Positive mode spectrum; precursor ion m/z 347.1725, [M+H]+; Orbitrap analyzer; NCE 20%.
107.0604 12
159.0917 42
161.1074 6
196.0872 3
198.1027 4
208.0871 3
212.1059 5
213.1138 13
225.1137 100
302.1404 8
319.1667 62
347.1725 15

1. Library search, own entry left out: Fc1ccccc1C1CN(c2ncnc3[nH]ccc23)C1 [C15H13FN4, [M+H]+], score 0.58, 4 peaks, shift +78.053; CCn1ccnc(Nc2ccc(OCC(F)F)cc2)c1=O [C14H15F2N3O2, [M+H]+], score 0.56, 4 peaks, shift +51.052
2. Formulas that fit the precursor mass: C10H19F5N8 (-0.2 ppm), C18H18N8 (-0.6 ppm), C15H19FN8O (-3.9 ppm); 26 CHNOPSFCl formulas within 5 ppm
3. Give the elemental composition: C18H18N8
4. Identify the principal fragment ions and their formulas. 161.1074 C10H13N2+; 159.0917 C10H11N2+; 107.0604 C6H7N2+
5. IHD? 14
6. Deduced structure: c1(N2CCC(CNc3ccccn3)C2)nc2ccccc2n2nnnc12
